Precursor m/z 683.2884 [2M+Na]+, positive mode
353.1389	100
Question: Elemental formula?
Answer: C17H19FN4O2
Question: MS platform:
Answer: Bruker timsTOF Pro 2
Question: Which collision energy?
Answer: stepped 20/40/60 eV
Question: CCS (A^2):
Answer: 255.0
